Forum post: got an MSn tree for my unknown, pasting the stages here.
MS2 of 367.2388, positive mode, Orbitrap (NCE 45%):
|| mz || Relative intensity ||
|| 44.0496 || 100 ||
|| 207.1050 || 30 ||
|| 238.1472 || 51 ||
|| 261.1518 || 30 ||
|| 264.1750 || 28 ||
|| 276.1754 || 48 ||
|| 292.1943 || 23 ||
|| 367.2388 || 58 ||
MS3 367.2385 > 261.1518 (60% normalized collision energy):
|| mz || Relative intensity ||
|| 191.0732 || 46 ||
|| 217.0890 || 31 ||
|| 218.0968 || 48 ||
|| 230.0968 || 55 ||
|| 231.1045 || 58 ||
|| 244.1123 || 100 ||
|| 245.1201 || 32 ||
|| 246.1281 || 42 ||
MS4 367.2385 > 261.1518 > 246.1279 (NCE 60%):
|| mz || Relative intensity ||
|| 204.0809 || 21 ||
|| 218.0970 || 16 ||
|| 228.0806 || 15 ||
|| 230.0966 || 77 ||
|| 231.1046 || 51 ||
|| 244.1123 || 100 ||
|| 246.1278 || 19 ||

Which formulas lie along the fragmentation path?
C23H31N2O2+ -(C4H12NO2)-> C19H19N+ -(CH3)-> C18H16N+
{"adduct": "[M+H]+", "formula": "C23H30N2O2", "class": "Alkaloids and derivatives > Ergoline and derivatives > Clavines and derivatives", "np_class": "Alkaloids; Tryptophan alkaloids; Ergot alkaloids", "name": "Fumigaclavine C", "smiles": "[nH]1c(C(C)(C)C=C)c2c3c(cccc13)C1C(OC(C)=O)C(C)CN(C)C1C2"}
